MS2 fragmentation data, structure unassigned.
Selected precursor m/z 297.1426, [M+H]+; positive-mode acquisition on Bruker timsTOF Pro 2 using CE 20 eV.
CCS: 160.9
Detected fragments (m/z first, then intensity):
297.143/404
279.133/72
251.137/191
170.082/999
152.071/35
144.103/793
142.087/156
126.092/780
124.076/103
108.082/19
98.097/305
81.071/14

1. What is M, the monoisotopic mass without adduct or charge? 296.1348
2. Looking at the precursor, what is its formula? C12H20F3N2O3+
3. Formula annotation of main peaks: 170.082 C8H12NO3+, 144.103 C7H14NO2+, 126.092 C7H12NO+
4. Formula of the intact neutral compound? C12H19F3N2O3
5. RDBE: 3
6. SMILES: CCC(NC(=O)N1CCC(C(=O)O)C(C)C1)C(F)(F)F
